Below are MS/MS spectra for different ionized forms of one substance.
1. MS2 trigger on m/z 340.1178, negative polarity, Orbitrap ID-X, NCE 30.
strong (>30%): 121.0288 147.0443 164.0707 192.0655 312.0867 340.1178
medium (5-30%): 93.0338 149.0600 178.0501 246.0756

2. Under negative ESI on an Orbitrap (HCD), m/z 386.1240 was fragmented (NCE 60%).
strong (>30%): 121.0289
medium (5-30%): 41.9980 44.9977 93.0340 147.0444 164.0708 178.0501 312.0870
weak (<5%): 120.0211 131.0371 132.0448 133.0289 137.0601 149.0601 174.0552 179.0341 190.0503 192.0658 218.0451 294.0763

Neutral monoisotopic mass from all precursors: 341.1251 from 340.1178 as [M-H]-, 341.1258 from 386.1240 as [M+HCOO]-.
Candidate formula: C19H19NO5. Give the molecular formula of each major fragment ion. from the [M-H]- precursor, 312.0867 C17H14NO5-, 192.0655 C10H10NO3-, 164.0707 C9H10NO2-, 147.0443 C9H7O2-, 121.0288 C7H5O2-. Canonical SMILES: COC(=O)c1ccc(C(=O)NCC2(O)CCOc3ccccc32)cc1.
